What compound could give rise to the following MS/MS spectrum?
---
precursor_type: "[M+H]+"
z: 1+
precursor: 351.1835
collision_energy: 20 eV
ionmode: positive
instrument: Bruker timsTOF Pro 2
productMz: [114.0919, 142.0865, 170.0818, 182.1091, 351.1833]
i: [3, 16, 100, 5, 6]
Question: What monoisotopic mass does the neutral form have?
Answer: 350.1754
Question: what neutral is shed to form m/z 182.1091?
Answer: C8H11NO3
Question: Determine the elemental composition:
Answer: C17H23FN4O3
Question: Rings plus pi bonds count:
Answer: 8
Question: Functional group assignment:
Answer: amide, lactam, alcohol, pyridine, piperazine, aryl fluoride
Question: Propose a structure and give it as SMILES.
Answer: O=C(CN1CCCCC(O)C1=O)N1CCN(c2ncccc2F)CC1
Question: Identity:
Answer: 1-{2-[4-(3-fluoropyridin-2-yl)piperazin-1-yl]-2-oxoethyl}-3-hydroxyazepan-2-one
